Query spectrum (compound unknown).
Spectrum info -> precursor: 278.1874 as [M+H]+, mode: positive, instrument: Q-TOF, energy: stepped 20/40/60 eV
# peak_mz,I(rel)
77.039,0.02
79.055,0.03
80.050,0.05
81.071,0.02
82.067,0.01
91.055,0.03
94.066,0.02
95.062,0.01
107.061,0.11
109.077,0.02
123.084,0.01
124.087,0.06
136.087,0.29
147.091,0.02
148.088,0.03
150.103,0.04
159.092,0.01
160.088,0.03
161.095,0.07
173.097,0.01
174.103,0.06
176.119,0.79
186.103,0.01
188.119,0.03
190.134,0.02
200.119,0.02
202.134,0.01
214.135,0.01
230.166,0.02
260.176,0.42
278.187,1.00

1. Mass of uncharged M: 277.1790
2. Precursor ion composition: C15H24N3O2+
3. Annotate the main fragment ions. 260.176 C15H22N3O+, 176.119 C10H14N3+, 136.087 C7H10N3+
4. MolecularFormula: C15H23N3O2
5. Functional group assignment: alcohol; aniline nitrogen; pyrrolidine; pyrimidine
6. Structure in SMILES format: Cc1cnc(N2CCCC2C2COCCC2O)nc1C
